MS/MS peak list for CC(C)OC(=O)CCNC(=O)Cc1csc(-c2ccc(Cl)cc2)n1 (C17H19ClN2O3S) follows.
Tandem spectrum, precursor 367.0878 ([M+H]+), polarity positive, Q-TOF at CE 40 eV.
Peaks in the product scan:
265.020 Th / 47, 254.010 Th / 47, 253.020 Th / 90, 235.994 Th / 346, 235.010 Th / 29, 207.999 Th / 1000, 90.055 Th / 40, 70.995 Th / 46
CCS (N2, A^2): 193.4
